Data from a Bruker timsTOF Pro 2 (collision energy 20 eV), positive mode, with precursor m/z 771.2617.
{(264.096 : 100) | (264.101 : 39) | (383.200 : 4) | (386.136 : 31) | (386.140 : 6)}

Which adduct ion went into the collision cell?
[2M+H]+
Mass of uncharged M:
385.1274
What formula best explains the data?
C19H19N3O6
What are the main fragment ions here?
386.136 C19H20N3O6+; 264.096 C12H14N3O4+
Double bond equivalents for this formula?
12
Substructures:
ester, benzene ring, pyrimidine
Please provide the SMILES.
CC1=C(C(=O)OC(C)C)C(c2ccc3c(c2)OCO3)c2c([nH]c(=O)[nH]c2=O)N1
